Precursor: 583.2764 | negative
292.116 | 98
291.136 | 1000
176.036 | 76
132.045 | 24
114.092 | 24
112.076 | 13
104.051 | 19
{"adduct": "[2M-H]-", "formula": "C15H20N2O4", "precursor_ion": "C30H39N4O8-", "smiles": "CC1C(O)CCCN1C(=O)NCc1cccc(C(=O)O)c1", "name": "rac-3-({[(2R,3R)-3-hydroxy-2-methylpiperidine-1-carbonyl]amino}methyl)benzoic acid", "instrument": "Bruker timsTOF Pro 2", "collision_energy": "stepped 20/40/60 eV", "ccs": "236.7"}
